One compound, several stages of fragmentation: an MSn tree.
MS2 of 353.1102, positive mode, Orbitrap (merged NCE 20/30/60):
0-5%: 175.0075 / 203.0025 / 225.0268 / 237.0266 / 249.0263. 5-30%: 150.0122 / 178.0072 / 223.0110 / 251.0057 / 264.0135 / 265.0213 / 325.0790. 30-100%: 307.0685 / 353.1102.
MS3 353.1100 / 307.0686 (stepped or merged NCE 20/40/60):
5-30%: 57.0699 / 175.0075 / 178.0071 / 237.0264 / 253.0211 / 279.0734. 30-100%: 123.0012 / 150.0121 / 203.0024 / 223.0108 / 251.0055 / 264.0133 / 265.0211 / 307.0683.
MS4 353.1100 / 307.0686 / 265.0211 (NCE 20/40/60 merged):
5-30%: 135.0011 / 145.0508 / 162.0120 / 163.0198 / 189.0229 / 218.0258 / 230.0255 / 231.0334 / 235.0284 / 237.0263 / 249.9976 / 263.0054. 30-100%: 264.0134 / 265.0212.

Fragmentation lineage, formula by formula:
C15H21N4O2S2+, minus C2H6O gives C13H15N4OS2+, minus C3H6 gives C10H9N4OS2+
- What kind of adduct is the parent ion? [M+H]+
- Give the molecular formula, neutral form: C15H20N4O2S2
- Which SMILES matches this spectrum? CCCCN1CNc2c(C(=O)OCC)sc3nc(SC)nc1c23
